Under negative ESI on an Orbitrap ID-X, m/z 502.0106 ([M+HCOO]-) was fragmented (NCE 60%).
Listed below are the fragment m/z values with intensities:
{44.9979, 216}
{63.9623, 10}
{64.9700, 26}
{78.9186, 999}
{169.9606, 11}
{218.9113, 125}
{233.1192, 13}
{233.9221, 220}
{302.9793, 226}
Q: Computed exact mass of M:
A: 457.0129
Q: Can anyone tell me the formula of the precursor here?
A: C18H21BrN3O5S2-
Q: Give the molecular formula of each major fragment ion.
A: 233.9221 C6H5BrNO2S-, 218.9113 C6H4BrO2S-, 78.9186 Br-
Q: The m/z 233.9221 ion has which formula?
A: C6H5BrNO2S-
Q: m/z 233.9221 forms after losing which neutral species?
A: C12H16N2O3S
Q: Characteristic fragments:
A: 78.9186 = bromide
Q: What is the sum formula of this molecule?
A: C17H20BrN3O3S2
Q: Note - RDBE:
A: 9
Q: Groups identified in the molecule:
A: sulfonamide, urea, benzene ring, piperazine, thiophene, aryl bromide
Q: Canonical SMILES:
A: CC(NC(=O)N1CCN(S(=O)(=O)c2cccc(Br)c2)CC1)c1cccs1
